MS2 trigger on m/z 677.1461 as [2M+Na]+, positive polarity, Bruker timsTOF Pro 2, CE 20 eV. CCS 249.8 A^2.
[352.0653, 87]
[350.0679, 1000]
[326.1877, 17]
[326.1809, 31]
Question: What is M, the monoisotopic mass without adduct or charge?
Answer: 327.0777
Question: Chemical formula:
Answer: C14H17NO6S
Question: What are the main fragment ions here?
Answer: 350.0679 C14H17NNaO6S+
